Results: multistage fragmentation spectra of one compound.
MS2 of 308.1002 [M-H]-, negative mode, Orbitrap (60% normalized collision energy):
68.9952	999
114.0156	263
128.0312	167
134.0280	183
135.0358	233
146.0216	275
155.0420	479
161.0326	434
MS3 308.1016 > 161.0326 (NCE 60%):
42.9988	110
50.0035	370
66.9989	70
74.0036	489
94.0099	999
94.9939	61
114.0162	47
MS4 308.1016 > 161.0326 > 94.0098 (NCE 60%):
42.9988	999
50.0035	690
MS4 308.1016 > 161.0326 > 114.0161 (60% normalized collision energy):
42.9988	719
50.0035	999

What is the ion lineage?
C15H13F3N3O- -(C9H9NO)-> C6H4F3N2- -(CH2FN)-> C5H2F2N-
Formula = C15H14F3N3O
Smiles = O=C(CNc1ccc(C(F)(F)F)cn1)NCc1ccccc1
